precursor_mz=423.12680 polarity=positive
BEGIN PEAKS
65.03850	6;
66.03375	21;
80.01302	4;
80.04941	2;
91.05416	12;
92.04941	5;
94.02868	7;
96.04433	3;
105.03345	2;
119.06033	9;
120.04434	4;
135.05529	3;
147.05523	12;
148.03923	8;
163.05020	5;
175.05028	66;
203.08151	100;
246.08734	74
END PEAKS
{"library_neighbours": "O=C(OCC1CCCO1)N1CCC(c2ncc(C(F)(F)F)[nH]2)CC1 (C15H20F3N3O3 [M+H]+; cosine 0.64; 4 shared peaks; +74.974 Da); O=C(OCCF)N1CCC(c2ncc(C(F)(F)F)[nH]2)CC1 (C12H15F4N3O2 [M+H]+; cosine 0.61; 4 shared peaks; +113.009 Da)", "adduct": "[M+H]+", "formula": "C19H17F3N4O4", "precursor_ion": "C19H18F3N4O4+", "fragments": "246.08734 C12H12N3O3+; 203.08151 C11H11N2O2+; 175.05028 C9H7N2O2+; 147.05523 C8H7N2O+; 66.03375 C4H4N+", "smiles": "O=C(NCCCn1nc(-c2ccco2)ccc1=O)Nc1ccc(OC(F)(F)F)cc1", "instrument": "Orbitrap ID-X, MSn scans merged into one pseudo-MS2", "collision_energy": "stepped or merged NCE 15/20/30/40/60"}
